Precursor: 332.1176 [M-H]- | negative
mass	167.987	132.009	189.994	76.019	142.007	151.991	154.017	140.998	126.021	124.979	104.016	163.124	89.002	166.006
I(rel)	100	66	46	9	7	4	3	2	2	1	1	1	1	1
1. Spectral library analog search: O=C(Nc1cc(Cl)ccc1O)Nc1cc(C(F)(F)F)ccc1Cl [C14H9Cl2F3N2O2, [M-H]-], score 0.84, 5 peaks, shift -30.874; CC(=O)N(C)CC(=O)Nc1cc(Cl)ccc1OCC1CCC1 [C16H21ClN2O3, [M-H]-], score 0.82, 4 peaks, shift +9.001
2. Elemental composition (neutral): C17H20ClN3O2
3. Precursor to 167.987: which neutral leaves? C10H16N2
4. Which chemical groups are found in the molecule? amide, phenol, benzene ring, pyrazole, aryl chloride
5. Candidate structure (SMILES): Cn1cc(C(=O)Nc2ccc(Cl)cc2O)c(C2CCCCC2)n1
6. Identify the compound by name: N-(4-chloro-2-hydroxyphenyl)-3-cyclohexyl-1-methyl-1H-pyrazole-4-carboxamide
7. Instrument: Bruker timsTOF Pro 2
8. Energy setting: 60 eV
9. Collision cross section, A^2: 186.4
